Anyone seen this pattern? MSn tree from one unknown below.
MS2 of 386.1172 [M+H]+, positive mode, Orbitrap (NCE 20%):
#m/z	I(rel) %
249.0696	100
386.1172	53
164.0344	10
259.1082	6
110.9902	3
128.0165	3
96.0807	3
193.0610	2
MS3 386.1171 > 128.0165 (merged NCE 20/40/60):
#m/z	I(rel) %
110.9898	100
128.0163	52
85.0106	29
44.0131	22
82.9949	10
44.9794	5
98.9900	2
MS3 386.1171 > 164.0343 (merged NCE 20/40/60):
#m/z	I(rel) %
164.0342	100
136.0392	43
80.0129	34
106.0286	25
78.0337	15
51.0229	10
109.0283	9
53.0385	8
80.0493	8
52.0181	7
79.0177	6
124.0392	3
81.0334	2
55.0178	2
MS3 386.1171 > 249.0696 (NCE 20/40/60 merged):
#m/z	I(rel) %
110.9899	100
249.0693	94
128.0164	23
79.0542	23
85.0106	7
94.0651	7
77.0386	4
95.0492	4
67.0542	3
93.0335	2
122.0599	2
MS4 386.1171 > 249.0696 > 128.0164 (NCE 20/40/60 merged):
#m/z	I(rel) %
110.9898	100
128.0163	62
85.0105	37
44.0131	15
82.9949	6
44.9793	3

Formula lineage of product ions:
C19H20N3O4S+ -(C14H14N2O3)-> C5H6NOS+
C19H20N3O4S+ -(C11H14N2OS)-> C8H6NO3+
C19H20N3O4S+ -(C7H7NO2)-> C12H13N2O2S+ -(C7H7NO)-> C5H6NOS+
Proposed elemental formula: C19H19N3O4S
Translate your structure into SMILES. O1COc2cc(NC(=O)N3CC4CC(NC(=O)c5cccs5)C3C4)ccc21
